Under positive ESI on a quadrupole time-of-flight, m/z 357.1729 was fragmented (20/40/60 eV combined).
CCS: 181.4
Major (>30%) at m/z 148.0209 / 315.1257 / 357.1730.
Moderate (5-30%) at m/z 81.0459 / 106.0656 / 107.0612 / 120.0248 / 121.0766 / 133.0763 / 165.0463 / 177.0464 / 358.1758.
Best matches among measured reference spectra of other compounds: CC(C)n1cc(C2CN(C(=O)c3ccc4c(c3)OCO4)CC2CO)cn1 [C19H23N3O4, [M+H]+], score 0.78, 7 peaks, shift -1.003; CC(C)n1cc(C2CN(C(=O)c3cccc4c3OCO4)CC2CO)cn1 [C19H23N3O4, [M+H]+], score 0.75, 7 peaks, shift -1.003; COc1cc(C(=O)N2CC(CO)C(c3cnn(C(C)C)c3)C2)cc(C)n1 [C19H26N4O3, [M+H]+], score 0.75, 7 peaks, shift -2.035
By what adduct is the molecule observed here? [M+H]+
What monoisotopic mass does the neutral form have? 356.1649
Which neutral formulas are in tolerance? C19H21FN4O2 (+2.2 ppm), C14H22ClFN8 (+4.6 ppm), C11H26ClFN8S (-4.9 ppm); 63 CHNOPSFCl formulas within 10 ppm
What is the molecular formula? C19H21FN4O2
Present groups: amide; alcohol; nitrile; benzene ring; pyrrolidine; pyrazole; aryl fluoride
Which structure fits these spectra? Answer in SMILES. c1c(C2CN(C(=O)c3cccc(F)c3C#N)CC2CO)cnn1C(C)C
